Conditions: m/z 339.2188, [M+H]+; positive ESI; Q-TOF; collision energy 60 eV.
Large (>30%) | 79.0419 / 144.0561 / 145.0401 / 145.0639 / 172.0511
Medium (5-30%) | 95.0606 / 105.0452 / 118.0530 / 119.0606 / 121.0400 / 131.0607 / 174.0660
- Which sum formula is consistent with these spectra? C20H26N4O
- Translate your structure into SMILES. O=C(c1cnn(-c2ccncc2)c1)N1CCCCC12CCCCCC2
- Assigned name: 1-[1-(pyridin-4-yl)-1H-pyrazole-4-carbonyl]-1-azaspiro[5.6]dodecane
